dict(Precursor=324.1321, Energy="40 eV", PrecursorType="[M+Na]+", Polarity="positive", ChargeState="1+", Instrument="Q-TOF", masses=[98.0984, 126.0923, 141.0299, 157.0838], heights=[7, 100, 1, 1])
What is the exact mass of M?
301.1426
Formula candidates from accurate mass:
C16H19N3O3 (+0.8 ppm), C10H20N7O2P (+4.2 ppm), C16H19F4N (-8.2 ppm), C12H25ClFNO4 (-9.1 ppm); 31 CHNOPSFCl formulas within 10 ppm
Suggest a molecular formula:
C16H19N3O3
Which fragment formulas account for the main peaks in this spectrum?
126.0923 C7H12NO+, 98.0984 C6H12N+
Structure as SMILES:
Cn1cnc2cc(C(=O)OCCN3CCCCC3=O)ccc21
